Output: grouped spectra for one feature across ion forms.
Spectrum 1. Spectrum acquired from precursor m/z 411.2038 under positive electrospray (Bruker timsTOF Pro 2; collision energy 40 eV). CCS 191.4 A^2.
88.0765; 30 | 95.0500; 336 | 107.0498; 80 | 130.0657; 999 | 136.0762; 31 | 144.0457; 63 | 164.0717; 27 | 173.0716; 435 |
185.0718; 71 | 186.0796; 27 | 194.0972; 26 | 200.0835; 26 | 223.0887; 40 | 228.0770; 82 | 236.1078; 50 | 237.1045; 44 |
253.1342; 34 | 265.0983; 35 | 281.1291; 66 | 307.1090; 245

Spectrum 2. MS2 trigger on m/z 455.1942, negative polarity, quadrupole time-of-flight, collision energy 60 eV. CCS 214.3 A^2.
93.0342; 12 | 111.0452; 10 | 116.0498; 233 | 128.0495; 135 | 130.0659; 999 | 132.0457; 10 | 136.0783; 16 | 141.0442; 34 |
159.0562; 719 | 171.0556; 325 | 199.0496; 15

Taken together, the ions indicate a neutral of 410.1965 from 411.2038 as [M+H]+; 410.1960 from 455.1942 as [M+HCOO]-.
FORMULA: C22H26N4O4
FRAGMENTS: from the [M+HCOO]- precursor, 171.0556 C10H7N2O-; 159.0562 C9H7N2O-; 130.0659 C9H8N-; 128.0495 C9H6N-; 116.0498 C8H6N-
SMILES: Cc1ccc(C(CNC(=O)Cn2cc(C(N)=O)c3ccccc32)N2CCOCC2)o1
NAME: 1-({[2-(5-methylfuran-2-yl)-2-(morpholin-4-yl)ethyl]carbamoyl}methyl)-1H-indole-3-carboxamide
